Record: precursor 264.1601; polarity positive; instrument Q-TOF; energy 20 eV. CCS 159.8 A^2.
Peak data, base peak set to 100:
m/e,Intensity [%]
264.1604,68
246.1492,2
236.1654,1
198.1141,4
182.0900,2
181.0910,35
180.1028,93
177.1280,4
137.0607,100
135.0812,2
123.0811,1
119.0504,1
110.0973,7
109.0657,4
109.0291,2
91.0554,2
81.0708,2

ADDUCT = [M+H]+
PRECURSOR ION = C15H22NO3+
FORMULA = C15H21NO3
RDBE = 6
SMILES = CC(C)c1ccoc1C(=O)N1CCOCC2(CC2)C1
